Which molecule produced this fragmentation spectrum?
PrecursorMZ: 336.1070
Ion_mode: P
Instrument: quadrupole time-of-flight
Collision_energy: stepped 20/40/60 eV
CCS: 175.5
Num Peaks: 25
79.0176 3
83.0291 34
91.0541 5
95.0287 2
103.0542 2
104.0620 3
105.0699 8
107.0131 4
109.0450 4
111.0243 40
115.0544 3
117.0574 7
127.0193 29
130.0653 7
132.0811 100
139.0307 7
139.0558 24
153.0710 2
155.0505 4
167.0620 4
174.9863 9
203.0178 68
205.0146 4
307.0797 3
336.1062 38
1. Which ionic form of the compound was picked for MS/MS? [M+H]+
2. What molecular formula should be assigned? C17H18FNO3S
3. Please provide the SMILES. c12ccccc1CCN(S(=O)(=O)c1ccc(F)c(OCC)c1)C2
